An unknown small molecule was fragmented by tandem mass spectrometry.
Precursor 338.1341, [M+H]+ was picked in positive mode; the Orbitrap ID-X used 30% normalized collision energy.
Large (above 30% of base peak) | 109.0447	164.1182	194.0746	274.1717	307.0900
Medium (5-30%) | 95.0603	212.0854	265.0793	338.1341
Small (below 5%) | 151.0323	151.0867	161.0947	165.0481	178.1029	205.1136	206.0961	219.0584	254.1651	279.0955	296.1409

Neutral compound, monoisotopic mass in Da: 337.1260
Formula, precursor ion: C16H21FN3O2S+
Q: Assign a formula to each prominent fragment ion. 307.0900 C15H16FN2O2S+, 212.0854 C9H14N3OS+, 194.0746 C9H12N3S+, 164.1182 C9H14N3+, 109.0447 C7H6F+, 95.0603 C5H7N2+
Peak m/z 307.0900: C15H16FN2O2S+
Which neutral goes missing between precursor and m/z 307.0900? CH5N
Which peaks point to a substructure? 109.0447 = fluorobenzyl
Neutral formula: C16H20FN3O2S
Total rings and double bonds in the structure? 8
functional_groups: sulfonamide; benzene ring; piperidine; pyrazole; aryl fluoride
Candidate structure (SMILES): Cn1ccc(C2CCCN(S(=O)(=O)Cc3ccccc3F)C2)n1
